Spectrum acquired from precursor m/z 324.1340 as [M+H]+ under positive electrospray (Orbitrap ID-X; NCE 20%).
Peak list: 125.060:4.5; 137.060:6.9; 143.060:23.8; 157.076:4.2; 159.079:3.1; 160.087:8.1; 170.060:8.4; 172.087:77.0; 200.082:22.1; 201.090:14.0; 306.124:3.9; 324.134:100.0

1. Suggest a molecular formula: C18H17N3O3
2. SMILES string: COc1ccccc1OCC(=O)NN=Cc1c[nH]c2ccccc12
